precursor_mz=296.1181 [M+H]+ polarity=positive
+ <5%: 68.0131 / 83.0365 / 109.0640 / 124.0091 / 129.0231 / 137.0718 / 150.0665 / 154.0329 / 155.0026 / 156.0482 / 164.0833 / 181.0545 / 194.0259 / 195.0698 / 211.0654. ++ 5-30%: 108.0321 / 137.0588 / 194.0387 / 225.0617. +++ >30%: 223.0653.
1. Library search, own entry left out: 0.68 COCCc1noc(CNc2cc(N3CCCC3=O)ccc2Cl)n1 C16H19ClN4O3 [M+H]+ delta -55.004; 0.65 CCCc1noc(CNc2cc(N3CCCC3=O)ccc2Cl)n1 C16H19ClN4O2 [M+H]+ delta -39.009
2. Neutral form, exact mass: 295.1103
3. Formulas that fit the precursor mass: C12H17N5O2S (+1.8 ppm), C9H18FN5O3S (-2.1 ppm), C11H19ClFN3O3 (+3.1 ppm), C9H15F6N3O (-3.8 ppm), C14H15F2N3O2 (-8.2 ppm); 29 CHNOPSFCl formulas within 10 ppm
4. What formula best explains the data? C12H17N5O2S
5. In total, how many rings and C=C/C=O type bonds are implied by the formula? 7
6. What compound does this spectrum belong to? N-ethyl-2-({5-oxo-7-propyl-5H-[1,3,4]thiadiazolo[3,2-a]pyrimidin-2-yl}amino)acetamide
7. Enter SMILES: CCCc1cc(=O)n2nc(NCC(=O)NCC)sc2n1
8. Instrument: Bruker timsTOF Pro 2
9. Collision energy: 40 eV
10. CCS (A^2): 172.2
